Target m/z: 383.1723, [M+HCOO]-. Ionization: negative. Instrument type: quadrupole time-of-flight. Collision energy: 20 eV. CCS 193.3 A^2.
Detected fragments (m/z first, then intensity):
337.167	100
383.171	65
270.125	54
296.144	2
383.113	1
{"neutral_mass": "338.1743", "formula": "C19H22N4O2", "fragments": "337.167 C19H21N4O2-, 270.125 C15H16N3O2-", "neutral_losses": "CH2O2 (formic acid from the adduct) to 337.167", "name": "2-{1-[1-(3-cyanopropyl)-1H-indole-3-carbonyl]pyrrolidin-3-yl}acetamide", "smiles": "N#CCCCn1cc(C(=O)N2CCC(CC(N)=O)C2)c2ccccc21"}
